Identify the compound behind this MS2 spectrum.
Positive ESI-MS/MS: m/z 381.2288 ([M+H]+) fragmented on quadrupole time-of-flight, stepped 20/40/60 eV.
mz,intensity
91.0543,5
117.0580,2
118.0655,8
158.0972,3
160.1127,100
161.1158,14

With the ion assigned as [M+H]+, the free molecule has mass 381.2288 - 1.0073 = 380.2215.
Taking C22H28N4O2 from the 43 candidates at 10 ppm (+0.8 ppm error, RDBE 11).
Interpretation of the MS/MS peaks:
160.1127 C11H14N+, loss of C11H15N3O2
158.0972 C11H12N+, loss of C11H17N3O2
118.0655 C8H8N+, loss of C14H21N3O2
91.0543 C7H7+, loss of C15H22N4O2; benzyl/tropylium
Correct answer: CN(Cc1ccccc1N1CCCC1)C(=O)c1cc(N2CCOCC2)ccn1 with formula C22H28N4O2
